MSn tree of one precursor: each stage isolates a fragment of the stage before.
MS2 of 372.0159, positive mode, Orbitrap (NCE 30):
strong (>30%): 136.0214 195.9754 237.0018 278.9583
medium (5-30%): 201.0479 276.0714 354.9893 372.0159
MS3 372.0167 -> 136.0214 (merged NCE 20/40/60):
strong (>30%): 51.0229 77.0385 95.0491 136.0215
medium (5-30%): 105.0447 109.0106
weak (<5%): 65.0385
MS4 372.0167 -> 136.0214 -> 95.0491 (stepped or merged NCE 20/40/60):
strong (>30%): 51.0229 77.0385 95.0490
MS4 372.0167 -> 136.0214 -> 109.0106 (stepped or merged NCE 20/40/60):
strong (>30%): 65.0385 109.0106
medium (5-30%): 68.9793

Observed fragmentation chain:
C17H15BrN3S+ -(C10H9BrN2)-> C7H6NS+ -(CHN)-> C6H5S+
Q: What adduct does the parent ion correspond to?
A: [M+H]+
Q: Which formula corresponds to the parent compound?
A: C17H14BrN3S
Q: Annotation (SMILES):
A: Cc1c(C(=S)Nc2ccccc2)cnn1-c1ccc(Br)cc1
